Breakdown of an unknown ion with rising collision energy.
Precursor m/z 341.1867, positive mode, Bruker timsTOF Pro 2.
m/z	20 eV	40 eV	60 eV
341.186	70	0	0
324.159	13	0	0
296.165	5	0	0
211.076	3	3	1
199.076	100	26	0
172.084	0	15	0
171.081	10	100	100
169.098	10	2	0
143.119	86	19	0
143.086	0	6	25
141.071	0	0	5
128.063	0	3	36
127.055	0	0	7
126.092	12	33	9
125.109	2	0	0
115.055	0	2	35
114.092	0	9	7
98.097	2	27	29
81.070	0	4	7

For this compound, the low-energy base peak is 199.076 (C13H11O2+) and the high-energy base peak is 171.081 (C12H11O+).
What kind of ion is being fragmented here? [M+H]+
What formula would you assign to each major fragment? 324.159 C20H22NO3+, 199.076 C13H11O2+, 171.081 C12H11O+, 169.098 C8H13N2O2+, 143.119 C7H15N2O+, 143.086 C11H11+, 128.063 C10H8+, 126.092 C7H12NO+
Deduce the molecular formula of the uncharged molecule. C20H24N2O3
Any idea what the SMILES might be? CC1CCC(C(N)=O)CN1C(=O)Cc1coc2cc3c(cc12)CCC3
